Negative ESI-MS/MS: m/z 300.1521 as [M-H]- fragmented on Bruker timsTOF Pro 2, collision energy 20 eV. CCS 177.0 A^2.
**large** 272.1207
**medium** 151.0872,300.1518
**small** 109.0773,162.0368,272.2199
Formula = C17H20FN3O
Precursor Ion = C17H19FN3O-
Neutral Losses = C2H4 (ethylene) to 272.1207
Smiles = CCc1cc(C(=O)NC2(c3cccc(F)c3)CCC2)n(C)n1
